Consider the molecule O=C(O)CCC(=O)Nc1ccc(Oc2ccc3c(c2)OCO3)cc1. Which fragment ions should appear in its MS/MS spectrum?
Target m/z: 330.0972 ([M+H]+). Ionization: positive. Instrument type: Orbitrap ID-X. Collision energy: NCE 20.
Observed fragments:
strong (>30%): 230.081 [C13H12NO3+] 312.087 [C17H14NO5+]
medium (5-30%): 101.023 [C4H5O3+] 105.070 108.044 [C6H6NO+] 137.023 [C7H5O3+] 190.050 [C10H8NO3+] 209.007 330.096 [C17H16NO6+]
weak (<5%): 200.071 [C12H10NO2+] 226.033
